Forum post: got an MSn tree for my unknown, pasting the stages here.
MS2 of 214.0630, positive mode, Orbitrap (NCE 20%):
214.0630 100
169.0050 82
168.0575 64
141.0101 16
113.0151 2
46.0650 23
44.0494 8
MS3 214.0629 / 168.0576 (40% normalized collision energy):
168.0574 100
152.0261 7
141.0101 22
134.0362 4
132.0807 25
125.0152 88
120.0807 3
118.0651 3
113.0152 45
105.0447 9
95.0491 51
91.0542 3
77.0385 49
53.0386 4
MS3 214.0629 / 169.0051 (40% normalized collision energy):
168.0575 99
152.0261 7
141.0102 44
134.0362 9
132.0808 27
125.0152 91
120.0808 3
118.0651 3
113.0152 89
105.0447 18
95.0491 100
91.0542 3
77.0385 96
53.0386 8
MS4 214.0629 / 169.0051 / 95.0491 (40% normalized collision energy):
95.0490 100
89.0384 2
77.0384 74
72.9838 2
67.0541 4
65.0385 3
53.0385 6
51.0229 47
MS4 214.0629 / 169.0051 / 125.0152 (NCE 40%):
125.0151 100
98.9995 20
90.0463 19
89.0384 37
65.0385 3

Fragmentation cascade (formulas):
C10H13ClNO2+, minus CH2O2 gives C9H11ClN+
C10H13ClNO2+, minus C2H7N gives C8H6ClO2+, minus CO2 gives C7H6Cl+
ADDUCT	[M+H]+
FORMULA	C10H12ClNO2
SMILES	CN(C)C(C(=O)O)c1ccccc1Cl
